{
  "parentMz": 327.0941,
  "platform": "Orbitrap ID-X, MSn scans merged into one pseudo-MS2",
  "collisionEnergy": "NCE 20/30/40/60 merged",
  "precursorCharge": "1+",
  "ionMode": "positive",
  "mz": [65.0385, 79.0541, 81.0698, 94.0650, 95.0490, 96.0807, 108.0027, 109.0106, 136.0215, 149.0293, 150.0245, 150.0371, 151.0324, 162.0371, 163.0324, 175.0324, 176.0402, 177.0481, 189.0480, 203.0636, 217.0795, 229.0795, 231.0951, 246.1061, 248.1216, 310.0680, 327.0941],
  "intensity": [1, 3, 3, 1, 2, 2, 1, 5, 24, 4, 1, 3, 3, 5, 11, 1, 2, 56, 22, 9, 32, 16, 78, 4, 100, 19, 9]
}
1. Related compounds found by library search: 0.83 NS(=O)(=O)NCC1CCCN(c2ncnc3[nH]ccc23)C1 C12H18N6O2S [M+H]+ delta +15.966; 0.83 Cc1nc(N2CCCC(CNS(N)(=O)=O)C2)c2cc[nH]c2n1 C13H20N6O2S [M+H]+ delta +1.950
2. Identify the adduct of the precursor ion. [M+H]+
3. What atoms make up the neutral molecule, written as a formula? C13H18N4O2S2
4. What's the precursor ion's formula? C13H19N4O2S2+
5. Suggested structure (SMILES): NS(=O)(=O)NCC1CCCN(c2nc3ccccc3s2)C1
